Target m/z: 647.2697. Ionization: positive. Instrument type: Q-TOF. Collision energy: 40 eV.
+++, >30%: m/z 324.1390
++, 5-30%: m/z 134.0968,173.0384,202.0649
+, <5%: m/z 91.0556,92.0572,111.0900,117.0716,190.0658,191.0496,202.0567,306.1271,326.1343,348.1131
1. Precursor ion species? [2M+H]+
2. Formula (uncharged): C15H21N3O3S
3. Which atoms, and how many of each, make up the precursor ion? C30H43N6O6S2+
4. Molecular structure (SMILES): Cc1nn(C)c(C)c1S(=O)(=O)NCC(O)Cc1ccccc1
